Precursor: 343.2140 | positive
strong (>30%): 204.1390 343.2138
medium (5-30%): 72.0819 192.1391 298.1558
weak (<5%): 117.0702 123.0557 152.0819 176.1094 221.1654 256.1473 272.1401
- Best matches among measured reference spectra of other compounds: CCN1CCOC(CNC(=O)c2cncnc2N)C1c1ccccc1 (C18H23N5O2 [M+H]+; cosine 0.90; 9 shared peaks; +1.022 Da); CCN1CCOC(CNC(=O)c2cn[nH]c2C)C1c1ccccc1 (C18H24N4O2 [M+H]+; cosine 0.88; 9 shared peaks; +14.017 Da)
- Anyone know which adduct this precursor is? [M+H]+
- Possible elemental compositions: C19H26N4O2 (+3.4 ppm), C9H24F2N10O2 (+4.5 ppm), C14H27ClN8 (+5.9 ppm), C13H31ClN4O4 (+9.8 ppm); 32 CHNOPSFCl formulas within 10 ppm
- what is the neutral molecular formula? C19H26N4O2
- Fragmentation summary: 298.1558 C17H20N3O2+, 221.1654 C13H21N2O+, 204.1390 C13H18NO+, 192.1391 C12H18NO+, 72.0819 C4H10N+
- NEUTRAL_LOSSES: C2H7N (dimethylamine or ethylamine) to 298.1558
- What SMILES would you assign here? N1(CC)CCOC(CNC(=O)Cc2ccnn2C)C1c1ccccc1
- Instrument: Bruker timsTOF Pro 2
- Which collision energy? 20 eV
- CCS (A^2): 175.4
